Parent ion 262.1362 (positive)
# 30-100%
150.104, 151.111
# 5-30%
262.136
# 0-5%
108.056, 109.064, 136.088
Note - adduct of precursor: [M+H]+. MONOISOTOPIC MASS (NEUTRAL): 261.1277. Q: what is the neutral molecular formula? C14H16FN3O. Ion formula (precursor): C14H17FN3O+. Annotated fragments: 108.056 C5H6N3+. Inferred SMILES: CC(Oc1ccccc1F)c1nnc2n1CCCC2. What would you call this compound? 3-[1-(2-fluorophenoxy)ethyl]-5H,6H,7H,8H-[1,2,4]triazolo[4,3-a]pyridine. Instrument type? Bruker timsTOF Pro 2. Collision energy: stepped 20/40/60 eV.
